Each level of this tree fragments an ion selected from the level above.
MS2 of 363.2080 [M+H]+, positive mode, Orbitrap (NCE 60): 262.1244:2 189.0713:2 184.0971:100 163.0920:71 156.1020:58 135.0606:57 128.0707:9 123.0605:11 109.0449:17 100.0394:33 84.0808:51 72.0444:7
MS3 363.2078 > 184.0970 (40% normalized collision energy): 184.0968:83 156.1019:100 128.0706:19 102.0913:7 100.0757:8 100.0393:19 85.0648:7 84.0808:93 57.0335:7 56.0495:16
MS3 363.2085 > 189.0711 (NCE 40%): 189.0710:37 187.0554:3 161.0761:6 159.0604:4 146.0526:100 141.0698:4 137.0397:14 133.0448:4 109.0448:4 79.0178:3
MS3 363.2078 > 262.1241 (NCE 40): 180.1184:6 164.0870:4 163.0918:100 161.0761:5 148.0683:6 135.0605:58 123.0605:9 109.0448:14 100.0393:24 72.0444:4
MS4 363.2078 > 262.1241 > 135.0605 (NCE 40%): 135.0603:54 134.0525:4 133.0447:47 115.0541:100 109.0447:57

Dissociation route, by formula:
C20H28FN2O3+ -(C11H14FN)-> C9H14NO3+
C20H28FN2O3+ -(C8H18N2O2)-> C12H10FO+
C20H28FN2O3+ -(C5H11NO)-> C15H17FNO2+ -(C6H9NO2)-> C9H8F+
Which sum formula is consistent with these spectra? C20H27FN2O3
Translate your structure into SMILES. CC1Cc2cc(F)ccc2C(C)N1C(=O)CCC(=O)N1CCC(O)CC1
